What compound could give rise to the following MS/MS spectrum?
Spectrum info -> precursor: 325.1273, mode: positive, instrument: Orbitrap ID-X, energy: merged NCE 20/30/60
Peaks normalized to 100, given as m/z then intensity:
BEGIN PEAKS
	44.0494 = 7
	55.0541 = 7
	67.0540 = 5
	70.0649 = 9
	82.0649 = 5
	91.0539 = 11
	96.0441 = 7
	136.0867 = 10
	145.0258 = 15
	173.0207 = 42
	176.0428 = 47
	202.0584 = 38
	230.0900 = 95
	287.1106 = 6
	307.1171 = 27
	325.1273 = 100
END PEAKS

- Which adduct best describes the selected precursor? [M+H]+
- What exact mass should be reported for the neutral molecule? 324.1198
- The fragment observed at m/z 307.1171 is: C15H14F3N4+
- What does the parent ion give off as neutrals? H2O (water) to 307.1171
- Fingerprint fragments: 70.0649 = pyrrolinium (proline/pyrrolidine immonium)
- Elemental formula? C15H15F3N4O
- Index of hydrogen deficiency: 9
- Which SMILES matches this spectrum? FC(F)(F)c1ccnc(N2CCC(COc3ccccn3)C2)n1
